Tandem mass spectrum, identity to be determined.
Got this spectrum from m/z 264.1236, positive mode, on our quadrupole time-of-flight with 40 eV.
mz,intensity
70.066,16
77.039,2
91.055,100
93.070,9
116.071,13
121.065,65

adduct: [M+H]+
formula: C14H17NO4
rdbe: 7
smiles: COc1ccccc1CC(=O)N1CCCC1C(=O)O
